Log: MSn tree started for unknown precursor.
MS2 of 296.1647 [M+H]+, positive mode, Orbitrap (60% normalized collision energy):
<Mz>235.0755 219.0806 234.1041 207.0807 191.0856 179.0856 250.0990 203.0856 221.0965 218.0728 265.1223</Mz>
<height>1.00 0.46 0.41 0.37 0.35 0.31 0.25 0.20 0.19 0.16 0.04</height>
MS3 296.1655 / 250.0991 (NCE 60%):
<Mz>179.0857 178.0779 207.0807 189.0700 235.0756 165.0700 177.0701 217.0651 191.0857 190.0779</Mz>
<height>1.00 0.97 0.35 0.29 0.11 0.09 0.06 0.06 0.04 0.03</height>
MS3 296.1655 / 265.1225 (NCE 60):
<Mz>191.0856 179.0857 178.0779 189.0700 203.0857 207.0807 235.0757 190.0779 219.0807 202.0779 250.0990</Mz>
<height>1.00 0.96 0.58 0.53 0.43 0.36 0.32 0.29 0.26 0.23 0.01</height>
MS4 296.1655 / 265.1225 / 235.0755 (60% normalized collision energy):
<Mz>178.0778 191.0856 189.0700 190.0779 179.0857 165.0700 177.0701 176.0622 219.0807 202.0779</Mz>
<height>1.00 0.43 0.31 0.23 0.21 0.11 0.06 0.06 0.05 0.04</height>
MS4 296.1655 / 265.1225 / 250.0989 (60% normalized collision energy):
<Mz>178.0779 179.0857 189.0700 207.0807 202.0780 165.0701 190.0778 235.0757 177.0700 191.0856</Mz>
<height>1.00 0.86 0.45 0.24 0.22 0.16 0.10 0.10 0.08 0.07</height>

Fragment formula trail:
C19H22NO2+, minus C2H8N gives C17H14O2+
C19H22NO2+, minus CH5N gives C18H17O2+, minus C2H6 gives C16H11O2+
C19H22NO2+, minus CH5N gives C18H17O2+, minus CH3 gives C17H14O2+
{"formula": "C19H21NO2", "name": "Nuciferine", "smiles": "COc1cc2c3c(c1OC)-c1ccccc1CC3N(C)CC2", "reported_from": "Nelumbo nucifera, Colubrina faralaotra, Liriodendron tulipifera, Ziziphus jujuba and 3 more"}
